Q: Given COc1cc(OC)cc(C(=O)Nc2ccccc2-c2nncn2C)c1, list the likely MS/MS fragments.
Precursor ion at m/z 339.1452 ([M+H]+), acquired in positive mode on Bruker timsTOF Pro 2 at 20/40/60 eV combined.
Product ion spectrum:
77.039:145[C6H5+] 79.018:40 79.054:24[C6H7+] 92.026:47 94.042:43 107.013:95 107.050:91[C7H7O+] 109.065:38[C7H9O+] 122.037:429 137.060:355[C8H9O2+] 165.055:999[C9H9O3+] 263.093:29[C15H11N4O+] 321.135:54[C18H17N4O2+] 339.146:329[C18H19N4O3+]
